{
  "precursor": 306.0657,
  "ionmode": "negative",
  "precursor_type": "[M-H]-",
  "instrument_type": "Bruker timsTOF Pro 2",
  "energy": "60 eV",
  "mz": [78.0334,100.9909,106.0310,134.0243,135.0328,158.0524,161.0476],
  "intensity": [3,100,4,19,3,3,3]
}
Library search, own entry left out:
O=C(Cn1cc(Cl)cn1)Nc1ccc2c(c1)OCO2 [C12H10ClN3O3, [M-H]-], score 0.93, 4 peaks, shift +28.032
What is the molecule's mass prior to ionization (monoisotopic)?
307.0724
Identify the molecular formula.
C14H14ClN3O3
Annotate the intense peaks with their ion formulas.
134.0243 C7H4NO2-; 106.0310 C6H4NO-; 100.9909 C3H2ClN2-
Canonical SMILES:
O=C(Cn1cc(Cl)cn1)Nc1ccc2c(c1)OCCCO2
Which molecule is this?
2-(4-chloro-1H-pyrazol-1-yl)-N-(3,4-dihydro-2H-1,5-benzodioxepin-7-yl)acetamide
